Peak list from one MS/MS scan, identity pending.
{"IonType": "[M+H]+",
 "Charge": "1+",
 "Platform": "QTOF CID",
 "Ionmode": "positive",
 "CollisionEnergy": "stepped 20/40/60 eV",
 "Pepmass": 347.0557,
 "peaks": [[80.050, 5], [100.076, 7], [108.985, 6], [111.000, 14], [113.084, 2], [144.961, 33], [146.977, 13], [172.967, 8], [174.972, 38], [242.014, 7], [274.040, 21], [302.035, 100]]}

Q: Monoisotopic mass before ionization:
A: 346.0487
Q: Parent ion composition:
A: C14H17Cl2N2O4+
Q: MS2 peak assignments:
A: 302.035 C13H14Cl2NO3+; 174.972 C7H5Cl2O+; 144.961 C6H3Cl2+
Q: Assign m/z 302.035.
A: C13H14Cl2NO3+
Q: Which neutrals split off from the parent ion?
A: CH3NO (formamide (or NH3 + CO)) to 302.035
Q: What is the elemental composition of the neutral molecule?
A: C14H16Cl2N2O4
Q: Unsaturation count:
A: 7
Q: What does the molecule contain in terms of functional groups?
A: amide, methoxy, benzene ring, pyrrolidine, aryl chloride
Q: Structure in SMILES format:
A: COC1CC(C(N)=O)N(C(=O)COc2ccc(Cl)c(Cl)c2)C1
Q: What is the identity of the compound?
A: (2S,4S)-1-[2-(3,4-dichlorophenoxy)acetyl]-4-methoxypyrrolidine-2-carboxamide
